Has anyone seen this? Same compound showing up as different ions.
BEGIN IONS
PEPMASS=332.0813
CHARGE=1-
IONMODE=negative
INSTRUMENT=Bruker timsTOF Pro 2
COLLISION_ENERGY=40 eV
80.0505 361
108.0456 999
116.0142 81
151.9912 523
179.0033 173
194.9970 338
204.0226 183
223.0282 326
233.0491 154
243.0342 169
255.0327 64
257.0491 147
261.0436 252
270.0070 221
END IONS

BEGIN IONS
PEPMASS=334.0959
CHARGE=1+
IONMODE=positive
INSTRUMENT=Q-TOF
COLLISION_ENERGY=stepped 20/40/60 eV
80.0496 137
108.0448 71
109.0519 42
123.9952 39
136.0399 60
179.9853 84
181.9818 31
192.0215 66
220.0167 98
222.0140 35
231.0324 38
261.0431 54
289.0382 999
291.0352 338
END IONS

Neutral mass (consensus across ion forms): 333.0886 from 332.0813 as [M-H]-, 333.0886 from 334.0959 as [M+H]+
{"formula": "C16H16ClN3O3", "fragments": "from the [M+H]+ precursor, 289.0382 C14H10ClN2O3+; 179.9853 C8H3ClNO2+; 136.0399 C7H6NO2+; 108.0448 C6H6NO+; 80.0496 C5H6N+", "smiles": "CCNC(=O)c1cc(Cl)ccc1NC(=O)c1ccn(C)c(=O)c1"}
